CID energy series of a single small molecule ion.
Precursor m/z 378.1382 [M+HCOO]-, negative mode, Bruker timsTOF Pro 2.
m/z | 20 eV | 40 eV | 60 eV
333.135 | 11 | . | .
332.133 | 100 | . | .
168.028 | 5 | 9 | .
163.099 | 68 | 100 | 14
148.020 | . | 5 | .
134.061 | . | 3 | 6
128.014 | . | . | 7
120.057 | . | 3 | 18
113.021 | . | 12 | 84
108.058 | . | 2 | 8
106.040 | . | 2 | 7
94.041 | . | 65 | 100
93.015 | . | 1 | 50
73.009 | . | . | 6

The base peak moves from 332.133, C16H16F2N5O-, at the lowest energy to 94.041, C4H4N3-, at the highest.
Which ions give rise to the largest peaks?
332.133 C16H16F2N5O-, 163.099 C8H11N4-, 120.057 C6H6N3-, 113.021 C6H3F2-, 94.041 C4H4N3-, 93.015 C6H2F-
Formula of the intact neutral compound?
C16H17F2N5O
Any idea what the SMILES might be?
O=C(NCc1cc(F)ccc1F)N1CCN(c2cccnn2)CC1
